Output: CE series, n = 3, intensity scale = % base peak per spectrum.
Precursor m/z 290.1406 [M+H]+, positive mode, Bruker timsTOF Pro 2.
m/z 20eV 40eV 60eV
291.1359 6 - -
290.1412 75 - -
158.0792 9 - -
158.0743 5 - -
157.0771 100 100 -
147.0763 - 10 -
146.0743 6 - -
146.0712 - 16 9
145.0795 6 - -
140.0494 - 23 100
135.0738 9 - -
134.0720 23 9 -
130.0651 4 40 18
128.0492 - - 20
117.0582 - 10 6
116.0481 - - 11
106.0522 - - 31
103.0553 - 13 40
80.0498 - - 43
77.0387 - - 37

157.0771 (C10H9N2+) is most intense at low collision energy but is overtaken by 140.0494 (C10H6N+) at high collision energy.
Identify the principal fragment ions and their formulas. 157.0771 C10H9N2+; 146.0712 C8H8N3+; 140.0494 C10H6N+; 134.0720 C7H8N3+; 128.0492 C9H6N+; 77.0387 C6H5+. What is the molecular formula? C17H15N5. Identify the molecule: N-[(3-phenyl-1H-pyrazol-4-yl)methyl]-1H-indazol-5-amine. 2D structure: c1ccc(-c2n[nH]cc2CNc2ccc3[nH]ncc3c2)cc1.
